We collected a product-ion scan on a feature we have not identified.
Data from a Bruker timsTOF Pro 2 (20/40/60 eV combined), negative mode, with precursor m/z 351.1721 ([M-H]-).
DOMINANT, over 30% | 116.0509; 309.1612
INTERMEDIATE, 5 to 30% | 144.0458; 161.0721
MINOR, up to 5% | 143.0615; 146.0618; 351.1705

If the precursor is [M-H]-, then M = 351.1721 + 1.0073 = 352.1794 Da.
For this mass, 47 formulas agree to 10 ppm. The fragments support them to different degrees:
C14H24N8OS 0.0 ppm, 100%
C18H25FN2O4 -1.3 ppm, 100%
C21H24N2O3 +1.9 ppm, 100%
Fragment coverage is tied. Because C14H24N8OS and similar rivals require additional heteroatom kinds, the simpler C21H24N2O3 is chosen (+1.9 ppm; RDBE 11).
Assigned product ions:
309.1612 C19H21N2O2-, loss of ketene (C2H2O)
161.0721 C9H9N2O-, loss of C12H14O2
144.0458 C9H6NO-, loss of C12H17NO2
116.0509 C8H6N-, loss of C13H17NO3
Substructure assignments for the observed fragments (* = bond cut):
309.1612 *N1c2ccccc2CC1C(=O)NCc1ccccc1COCC
161.0721 *NC(=O)C1Cc2ccccc2N1*
116.0509 *C1Cc2ccccc2N1*
Spectrum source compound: CCOCc1ccccc1CNC(=O)C1Cc2ccccc2N1C(C)=O, C21H24N2O3.
FYI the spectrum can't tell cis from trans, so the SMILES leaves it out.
